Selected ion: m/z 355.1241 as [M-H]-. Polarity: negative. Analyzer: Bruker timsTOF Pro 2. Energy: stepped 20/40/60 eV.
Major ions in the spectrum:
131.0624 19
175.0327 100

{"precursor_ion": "C18H19N4O2S-", "formula": "C18H20N4O2S", "smiles": "Cc1nc2ccccc2nc1SCCN1C(=O)NC2(CCCC2)C1=O"}
